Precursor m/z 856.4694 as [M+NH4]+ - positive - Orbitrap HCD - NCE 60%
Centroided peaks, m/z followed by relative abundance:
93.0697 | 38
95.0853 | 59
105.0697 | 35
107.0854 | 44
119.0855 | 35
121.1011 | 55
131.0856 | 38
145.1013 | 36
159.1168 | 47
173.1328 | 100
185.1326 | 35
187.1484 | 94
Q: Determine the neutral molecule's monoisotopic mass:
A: 838.4351
Q: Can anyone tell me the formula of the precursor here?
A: C43H70NO16+
Q: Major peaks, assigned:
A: 187.1484 C14H19+, 173.1328 C13H17+, 159.1168 C12H15+, 131.0856 C10H11+, 121.1011 C9H13+, 107.0854 C8H11+, 95.0853 C7H11+, 93.0697 C7H9+
Q: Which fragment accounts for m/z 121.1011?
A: C9H13+
Q: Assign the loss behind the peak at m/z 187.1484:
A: C29H51NO16
Q: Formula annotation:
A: C43H66O16
Q: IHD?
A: 11
Q: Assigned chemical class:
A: Lipids and lipid-like molecules > Prenol lipids > Terpene glycosides
Q: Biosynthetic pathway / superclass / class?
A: Terpenoids / Triterpenoids / Oleanane triterpenoids
Q: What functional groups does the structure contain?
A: carboxylic acid, ester, alcohol, methoxy, glycoside
Q: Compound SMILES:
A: COC(=O)C1(C)CCC2(C(=O)OC3OC(CO)C(O)C(O)C3O)CCC3(C)C(=CCC4C5(C)CCC(OC6OC(C(=O)O)C(O)C(O)C6O)C(C)(C)C5CCC43C)C2C1
